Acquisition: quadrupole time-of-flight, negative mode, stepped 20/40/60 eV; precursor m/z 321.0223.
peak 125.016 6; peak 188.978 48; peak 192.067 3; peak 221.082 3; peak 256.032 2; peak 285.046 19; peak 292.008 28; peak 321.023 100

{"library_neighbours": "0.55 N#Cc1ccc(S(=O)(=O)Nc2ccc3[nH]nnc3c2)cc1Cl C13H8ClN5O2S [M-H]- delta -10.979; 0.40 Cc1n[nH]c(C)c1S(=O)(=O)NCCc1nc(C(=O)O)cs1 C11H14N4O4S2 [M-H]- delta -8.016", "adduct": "[M-H]-", "formula": "C13H11ClN4O2S", "fragments": "285.046 C13H9N4O2S-; 188.978 C7H6ClO2S-; 125.016 C7H6Cl-", "neutral_losses": "ClH (hydrogen chloride) to 285.046", "smiles": "Cc1ccc(S(=O)(=O)Nc2ccc3[nH]nnc3c2)c(Cl)c1"}
